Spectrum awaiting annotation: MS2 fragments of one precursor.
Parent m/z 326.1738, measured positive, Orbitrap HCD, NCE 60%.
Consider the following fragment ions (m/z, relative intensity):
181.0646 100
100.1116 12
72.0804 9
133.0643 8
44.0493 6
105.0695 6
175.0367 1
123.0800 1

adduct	[M+H]+
formula	C20H23NO3
smiles	CCN(CC)CCOC(=O)C1c2ccccc2Oc2ccccc21
